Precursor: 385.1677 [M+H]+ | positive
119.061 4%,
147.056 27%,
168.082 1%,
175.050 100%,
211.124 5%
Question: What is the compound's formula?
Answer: C20H21FN4O3
Question: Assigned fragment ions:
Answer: 211.124 C11H16FN2O+, 175.050 C9H7N2O2+, 147.056 C8H7N2O+
Question: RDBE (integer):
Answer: 12
Question: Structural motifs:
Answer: amide; methoxy; aniline nitrogen; benzene ring; piperazine; imidazole; aryl fluoride
Question: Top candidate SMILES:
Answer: COc1cc(F)ccc1N1CCN(C(=O)c2ccc3[nH]c(=O)n(C)c3c2)CC1
Question: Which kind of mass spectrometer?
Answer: Bruker timsTOF Pro 2
Question: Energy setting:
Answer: 40 eV
Question: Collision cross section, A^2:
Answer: 200.1
